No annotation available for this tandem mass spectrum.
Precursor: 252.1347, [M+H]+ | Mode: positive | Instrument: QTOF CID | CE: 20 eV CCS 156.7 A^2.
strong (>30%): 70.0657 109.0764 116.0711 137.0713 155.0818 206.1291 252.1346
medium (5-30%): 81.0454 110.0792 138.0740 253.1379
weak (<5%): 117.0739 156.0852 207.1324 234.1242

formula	C12H17N3O3
smiles	CCn1ccc(CC(=O)N2CCCC2C(=O)O)n1
